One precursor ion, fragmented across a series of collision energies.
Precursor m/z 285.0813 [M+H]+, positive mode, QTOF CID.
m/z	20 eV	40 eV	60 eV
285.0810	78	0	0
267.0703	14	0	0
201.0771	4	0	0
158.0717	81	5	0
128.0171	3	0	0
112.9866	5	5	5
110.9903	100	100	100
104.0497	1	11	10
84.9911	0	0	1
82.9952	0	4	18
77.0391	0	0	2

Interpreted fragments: 267.0703 C14H11N4S+, 158.0717 C9H8N3+, 110.9903 C5H3OS+, 82.9952 C4H3S+
Which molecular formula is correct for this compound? C14H12N4OS
Structure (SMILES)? O=C(NCc1nc(-c2ccccc2)n[nH]1)c1cccs1
